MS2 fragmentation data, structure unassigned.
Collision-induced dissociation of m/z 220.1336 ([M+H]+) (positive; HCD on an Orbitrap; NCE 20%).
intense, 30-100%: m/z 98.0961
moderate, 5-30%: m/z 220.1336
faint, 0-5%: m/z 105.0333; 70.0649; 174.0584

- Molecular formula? C13H17NO2
- Structure, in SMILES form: CN1CCCC1COC(=O)c1ccccc1
- Which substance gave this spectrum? (S)-UFR2709
